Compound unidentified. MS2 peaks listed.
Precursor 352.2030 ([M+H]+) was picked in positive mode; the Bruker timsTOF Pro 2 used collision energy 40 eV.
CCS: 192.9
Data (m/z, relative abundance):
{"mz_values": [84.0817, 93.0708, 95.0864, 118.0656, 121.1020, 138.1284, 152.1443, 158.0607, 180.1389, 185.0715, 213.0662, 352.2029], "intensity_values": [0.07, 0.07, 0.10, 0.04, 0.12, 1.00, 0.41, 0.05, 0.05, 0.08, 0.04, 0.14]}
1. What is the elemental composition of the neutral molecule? C21H25N3O2
2. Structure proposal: n1(CC(=O)N2CCCC3CCCCC32)cncc(-c2ccccc2)c1=O
